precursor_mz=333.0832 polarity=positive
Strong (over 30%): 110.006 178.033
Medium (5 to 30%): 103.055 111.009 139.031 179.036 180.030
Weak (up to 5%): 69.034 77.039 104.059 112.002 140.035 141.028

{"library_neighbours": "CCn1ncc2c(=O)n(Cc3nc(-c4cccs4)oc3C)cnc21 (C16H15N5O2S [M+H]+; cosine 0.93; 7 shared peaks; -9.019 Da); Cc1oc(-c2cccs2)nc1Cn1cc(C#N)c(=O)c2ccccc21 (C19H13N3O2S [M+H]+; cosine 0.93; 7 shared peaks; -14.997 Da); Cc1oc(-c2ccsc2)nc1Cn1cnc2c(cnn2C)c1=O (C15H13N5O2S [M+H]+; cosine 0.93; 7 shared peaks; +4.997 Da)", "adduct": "[M+H]+", "candidate_formulas": "C17H17ClN2OS (+2.7 ppm), C9H12F4N4O5 (+4.6 ppm), C13H13N6O3P (-8.3 ppm), C10H22ClN2O4PS (+9.9 ppm); 92 CHNOPSFCl formulas within 10 ppm", "formula": "C17H17ClN2OS", "fragments": "178.033 C9H8NOS+; 139.031 C8H8Cl+; 103.055 C8H7+", "smiles": "Cc1oc(-c2cccs2)nc1CNC(C)c1ccccc1Cl", "instrument": "Bruker timsTOF Pro 2", "collision_energy": "40 eV", "ccs": "178.3"}
